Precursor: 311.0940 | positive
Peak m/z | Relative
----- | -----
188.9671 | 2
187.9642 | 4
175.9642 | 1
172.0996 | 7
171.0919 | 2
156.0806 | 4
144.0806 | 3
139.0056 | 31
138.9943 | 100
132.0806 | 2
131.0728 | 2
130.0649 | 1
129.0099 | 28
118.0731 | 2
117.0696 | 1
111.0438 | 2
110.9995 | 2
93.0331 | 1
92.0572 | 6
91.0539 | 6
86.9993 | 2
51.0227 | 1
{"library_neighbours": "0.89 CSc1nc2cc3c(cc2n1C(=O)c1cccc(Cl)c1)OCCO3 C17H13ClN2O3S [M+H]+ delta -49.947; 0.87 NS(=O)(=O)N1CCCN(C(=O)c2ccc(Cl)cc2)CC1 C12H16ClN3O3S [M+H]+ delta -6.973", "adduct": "[M+H-H2O]+", "neutral_mass": "328.0979", "candidate_formulas": "C13H18Cl2N6 (+0.9 ppm), C18H17ClN2O2 (-1.7 ppm), C19H12N4O2 (+3.8 ppm), C11H13F5N4O2 (+4.3 ppm); 33 CHNOPSFCl formulas within 5 ppm", "formula": "C18H17ClN2O2", "precursor_ion": "C18H16ClN2O+", "fragments": "172.0996 C11H12N2+; 156.0806 C11H10N+; 144.0806 C10H10N+; 138.9943 C7H4ClO+", "smiles": "Cn1cc(C(O)CNC(=O)c2cccc(Cl)c2)c2ccccc21", "instrument": "Orbitrap ID-X", "collision_energy": "60% (normalized)"}
